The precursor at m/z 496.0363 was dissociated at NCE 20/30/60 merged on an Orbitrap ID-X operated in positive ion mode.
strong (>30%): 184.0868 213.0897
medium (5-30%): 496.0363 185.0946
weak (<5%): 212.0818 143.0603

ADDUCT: [M+H]+
NEUTRAL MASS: 495.0299
FORMULA: C16H10F9N3O3S
RDBE: 9
GROUPS: benzene ring, trifluoromethyl
SMILES: Cc1nnc2n1-c1ccccc1C(OS(=O)(=O)C(F)(F)C(F)(F)C(F)(F)C(F)(F)F)=CC2
